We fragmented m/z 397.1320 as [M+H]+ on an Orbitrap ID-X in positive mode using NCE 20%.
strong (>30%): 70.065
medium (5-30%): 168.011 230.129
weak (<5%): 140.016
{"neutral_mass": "396.1256", "candidate_formulas": "C17H24ClF3N2OS (-0.7 ppm), C15H26ClF4O3P (+0.8 ppm), C14H23Cl2FN6O2 (+0.9 ppm), C20H20N4O3S (-2.2 ppm), C20H18ClFN6 (-4.6 ppm); 84 CHNOPSFCl formulas within 5 ppm", "formula": "C20H20N4O3S", "diagnostic_ions": "70.065 = pyrrolinium (proline/pyrrolidine immonium)", "smiles": "C(NC(=O)c1cccs1)C(=O)N1CCCC1c1nc(-c2cccc(C)c2)no1", "name": "N-(2-{2-[3-(3-METHYLPHENYL)-1,2,4-OXADIAZOL-5-YL]PYRROLIDIN-1-YL}-2-OXOETHYL)THIOPHENE-2-CARBOXAMIDE"}
